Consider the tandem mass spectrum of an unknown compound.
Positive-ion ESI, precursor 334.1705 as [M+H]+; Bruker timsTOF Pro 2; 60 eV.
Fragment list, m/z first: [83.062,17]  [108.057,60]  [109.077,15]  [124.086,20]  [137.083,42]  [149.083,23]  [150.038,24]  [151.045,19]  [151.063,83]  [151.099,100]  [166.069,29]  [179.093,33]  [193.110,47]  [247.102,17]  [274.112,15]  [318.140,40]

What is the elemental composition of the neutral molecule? C16H23N5OS. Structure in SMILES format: Cc1cc(N2CCOC(c3nc(C(C)(C)C)cs3)C2)nc(N)n1.
